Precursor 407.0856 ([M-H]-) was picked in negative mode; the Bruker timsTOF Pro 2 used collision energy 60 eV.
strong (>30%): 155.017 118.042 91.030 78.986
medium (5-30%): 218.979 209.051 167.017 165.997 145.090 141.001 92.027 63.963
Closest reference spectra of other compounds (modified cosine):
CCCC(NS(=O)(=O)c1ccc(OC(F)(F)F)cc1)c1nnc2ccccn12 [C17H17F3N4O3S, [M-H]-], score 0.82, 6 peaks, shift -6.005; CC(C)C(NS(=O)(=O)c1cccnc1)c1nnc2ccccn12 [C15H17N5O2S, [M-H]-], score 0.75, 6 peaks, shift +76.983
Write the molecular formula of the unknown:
C17H20N4O4S2
Elucidated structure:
CCCC(NS(=O)(=O)c1cccc(S(C)(=O)=O)c1)c1nnc2ccccn12
Chemical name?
3-methanesulfonyl-N-(1-{[1,2,4]triazolo[4,3-a]pyridin-3-yl}butyl)benzene-1-sulfonamide
